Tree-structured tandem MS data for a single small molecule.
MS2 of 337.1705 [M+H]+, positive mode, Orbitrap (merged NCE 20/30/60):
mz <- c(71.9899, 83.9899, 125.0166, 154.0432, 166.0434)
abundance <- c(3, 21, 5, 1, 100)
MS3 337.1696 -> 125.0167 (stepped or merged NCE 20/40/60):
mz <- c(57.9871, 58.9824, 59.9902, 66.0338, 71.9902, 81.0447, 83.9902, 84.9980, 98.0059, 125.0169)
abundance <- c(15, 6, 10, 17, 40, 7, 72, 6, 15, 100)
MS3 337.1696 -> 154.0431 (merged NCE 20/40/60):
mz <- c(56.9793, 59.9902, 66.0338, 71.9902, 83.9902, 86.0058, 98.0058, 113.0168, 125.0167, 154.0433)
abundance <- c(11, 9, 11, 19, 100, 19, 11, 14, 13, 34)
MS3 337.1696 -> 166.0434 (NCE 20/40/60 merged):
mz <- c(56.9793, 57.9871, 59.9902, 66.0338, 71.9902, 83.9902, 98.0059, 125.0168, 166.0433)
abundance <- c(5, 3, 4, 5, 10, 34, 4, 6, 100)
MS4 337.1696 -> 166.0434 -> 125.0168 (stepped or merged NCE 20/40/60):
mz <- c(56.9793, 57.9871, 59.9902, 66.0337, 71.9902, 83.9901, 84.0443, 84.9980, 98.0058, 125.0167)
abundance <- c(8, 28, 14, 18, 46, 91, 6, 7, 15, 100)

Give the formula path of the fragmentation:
C16H25N4O2S+ -(C10H17NO2)-> C6H8N3S+
C16H25N4O2S+ -(C9H17NO2)-> C7H8N3S+ -(C2H3N)-> C5H5N2S+
formula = C16H24N4O2S
smiles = Cc1nn2c(CNC3CCOC4(CCOCC4)C3)c(C)nc2s1
name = N-({2,6-dimethylimidazo[2,1-b][1,3,4]thiadiazol-5-yl}methyl)-1,9-dioxaspiro[5.5]undecan-4-amine
